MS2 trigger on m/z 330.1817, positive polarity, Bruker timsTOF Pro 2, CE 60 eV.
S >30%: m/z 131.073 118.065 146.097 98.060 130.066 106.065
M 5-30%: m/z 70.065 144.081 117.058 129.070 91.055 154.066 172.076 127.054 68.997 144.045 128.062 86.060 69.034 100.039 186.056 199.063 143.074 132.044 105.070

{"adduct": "[M+H]+", "candidate_formulas": "C11H29ClN5O2P (-1.0 ppm), C18H23N3O3 (+1.5 ppm), C16H20FN7 (-6.1 ppm), C12H28ClN3O5 (+8.1 ppm); 35 CHNOPSFCl formulas within 10 ppm", "formula": "C18H23N3O3", "fragments": "146.097 C10H12N+, 131.073 C9H9N+, 130.066 C9H8N+, 118.065 C8H8N+, 98.060 C5H8NO+", "diagnostic_ions": "91.055 = benzyl/tropylium, 70.065 = pyrrolinium (proline/pyrrolidine immonium)", "smiles": "CNC(=O)CC(=O)N1CC(CCN2CCCC2=O)c2ccccc21"}
